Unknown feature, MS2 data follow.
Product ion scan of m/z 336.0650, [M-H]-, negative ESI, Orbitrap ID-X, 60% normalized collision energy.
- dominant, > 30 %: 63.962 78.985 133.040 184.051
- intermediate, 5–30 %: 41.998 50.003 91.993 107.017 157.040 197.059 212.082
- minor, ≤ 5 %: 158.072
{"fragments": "184.051 C10H6N3O-, 107.017 C3H7O2S-, 78.985 CH3O2S-, 63.962 O2S-, 50.003 C3N-", "diagnostic_ions": "41.998 = cyanate", "formula": "C14H15N3O5S", "rdbe": "9", "groups": "carboxylic acid, amide, sulfone, benzene ring, pyrazole", "smiles": "c1ccc(NC(=O)C(C)S(C)(=O)=O)cc1-n1ccc(C(=O)O)n1", "name": "1-[3-(2-methanesulfonylpropanamido)phenyl]-1H-pyrazole-3-carboxylic acid"}
